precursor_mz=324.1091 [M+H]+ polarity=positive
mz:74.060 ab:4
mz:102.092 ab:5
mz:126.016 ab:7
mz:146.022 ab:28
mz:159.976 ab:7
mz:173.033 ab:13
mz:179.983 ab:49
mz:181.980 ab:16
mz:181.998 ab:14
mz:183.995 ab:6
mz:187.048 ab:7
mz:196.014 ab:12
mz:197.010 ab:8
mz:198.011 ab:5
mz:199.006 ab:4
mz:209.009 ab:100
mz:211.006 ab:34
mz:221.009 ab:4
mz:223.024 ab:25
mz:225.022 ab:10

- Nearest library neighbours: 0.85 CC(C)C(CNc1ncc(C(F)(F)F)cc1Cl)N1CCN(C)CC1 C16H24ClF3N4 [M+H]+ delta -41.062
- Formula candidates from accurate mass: C10H20F3NO5S (+1.2 ppm), C13H17ClF3N3O (+1.9 ppm), C10H14N9O2P (+3.1 ppm), C9H21F3N3O2PS (-8.0 ppm), C12H17N7S2 (+9.7 ppm); 54 CHNOPSFCl formulas within 10 ppm
- Formula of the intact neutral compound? C13H17ClF3N3O
- Ion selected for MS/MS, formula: C13H18ClF3N3O+
- Identify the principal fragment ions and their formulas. 223.024 C8H7ClF3N2+; 209.009 C7H5ClF3N2+; 197.010 C6H5ClF3N2+; 187.048 C8H6F3N2+; 181.998 C6H4ClF3N+; 179.983 C6H2ClF3N+; 173.033 C7H4F3N2+; 146.022 C6H3F3N+
- Which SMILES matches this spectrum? OCCN1CCCN(c2ncc(C(F)(F)F)cc2Cl)CC1
- Which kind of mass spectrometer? Bruker timsTOF Pro 2
- Energy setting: 60 eV
- Collision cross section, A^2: 167.2
